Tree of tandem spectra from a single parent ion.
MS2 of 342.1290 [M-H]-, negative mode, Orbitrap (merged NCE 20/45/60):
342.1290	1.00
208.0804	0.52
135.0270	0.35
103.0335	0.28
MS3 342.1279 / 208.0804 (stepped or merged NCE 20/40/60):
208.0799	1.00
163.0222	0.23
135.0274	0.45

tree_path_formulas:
C18H20N3O2S-, minus C7H6N2O gives C11H14NOS-
What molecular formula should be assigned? C18H21N3O2S
Which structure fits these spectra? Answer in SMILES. c1cc(CNC(=O)C2CCc3sc(C(=O)N(C)C)cc3C2)ccn1
Proper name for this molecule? N2,N2-DIMETHYL-N5-[(PYRIDIN-4-YL)METHYL]-4,5,6,7-TETRAHYDRO-1-BENZOTHIOPHENE-2,5-DICARBOXAMIDE
